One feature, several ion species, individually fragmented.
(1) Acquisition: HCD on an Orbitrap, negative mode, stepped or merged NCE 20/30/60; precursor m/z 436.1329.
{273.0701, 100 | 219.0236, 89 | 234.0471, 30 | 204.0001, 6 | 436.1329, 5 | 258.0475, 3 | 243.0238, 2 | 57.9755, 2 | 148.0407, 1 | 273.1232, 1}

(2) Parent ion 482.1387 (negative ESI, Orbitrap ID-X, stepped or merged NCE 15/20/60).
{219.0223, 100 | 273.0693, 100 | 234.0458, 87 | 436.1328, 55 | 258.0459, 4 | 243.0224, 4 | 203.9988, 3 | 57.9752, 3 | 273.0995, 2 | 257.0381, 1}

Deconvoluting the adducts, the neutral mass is 437.1402 from 436.1329 as [M-H]-, 437.1405 from 482.1387 as [M+HCOO]-.
{"formula": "C23H23N3O4S", "fragments": "from the [M-H]- precursor, 273.0701 C14H13N2O2S-", "smiles": "CCOc1ccccc1NC(=O)Cc1csc2nc(-c3ccc(OC)c(OC)c3)cn12", "name": "2-[6-(3,4-DIMETHOXYPHENYL)IMIDAZO[2,1-B][1,3]THIAZOL-3-YL]-N-(2-ETHOXYPHENYL)ACETAMIDE"}
